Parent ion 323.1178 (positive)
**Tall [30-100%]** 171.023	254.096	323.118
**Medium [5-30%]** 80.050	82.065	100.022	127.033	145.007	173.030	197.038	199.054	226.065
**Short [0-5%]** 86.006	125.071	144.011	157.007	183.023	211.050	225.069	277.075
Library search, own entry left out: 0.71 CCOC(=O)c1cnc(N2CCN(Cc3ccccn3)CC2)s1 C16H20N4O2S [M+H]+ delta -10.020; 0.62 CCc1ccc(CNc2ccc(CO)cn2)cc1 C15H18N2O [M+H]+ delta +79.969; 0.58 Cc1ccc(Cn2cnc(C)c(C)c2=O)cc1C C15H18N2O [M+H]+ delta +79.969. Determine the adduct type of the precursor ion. [M+H]+. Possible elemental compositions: C14H18N4O3S (+1.7 ppm), C17H14F4N2 (+3.8 ppm), C11H16F2N4O5 (+5.1 ppm); 60 CHNOPSFCl formulas within 10 ppm. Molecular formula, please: C14H18N4O3S. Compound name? ethyl 2-{4-[(1,2-oxazol-3-yl)methyl]piperazin-1-yl}-1,3-thiazole-5-carboxylate. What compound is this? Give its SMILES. s1c(C(=O)OCC)cnc1N1CCN(Cc2ccon2)CC1. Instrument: Bruker timsTOF Pro 2. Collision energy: stepped 20/40/60 eV. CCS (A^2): 177.4.
